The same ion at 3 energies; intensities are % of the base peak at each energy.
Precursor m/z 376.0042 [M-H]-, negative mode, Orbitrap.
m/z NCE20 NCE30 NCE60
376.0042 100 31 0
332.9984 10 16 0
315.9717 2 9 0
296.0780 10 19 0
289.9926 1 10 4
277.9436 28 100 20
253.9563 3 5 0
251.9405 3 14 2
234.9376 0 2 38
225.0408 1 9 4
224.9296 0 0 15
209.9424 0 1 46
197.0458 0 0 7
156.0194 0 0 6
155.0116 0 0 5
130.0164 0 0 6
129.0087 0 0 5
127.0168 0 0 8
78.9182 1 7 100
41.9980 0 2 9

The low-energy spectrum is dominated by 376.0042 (C14H11BrN5O3-), the high-energy spectrum by 78.9182 (Br-).
Formula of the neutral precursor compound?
C14H12BrN5O3
SMILES:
c1(-c2cc(Br)cc3[nH]c(=O)[nH]c23)nc(C2CCC(=O)NC2)no1
Name:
6-bromo-4-[3-(6-oxopiperidin-3-yl)-1,2,4-oxadiazol-5-yl]-2,3-dihydro-1H-1,3-benzodiazol-2-one
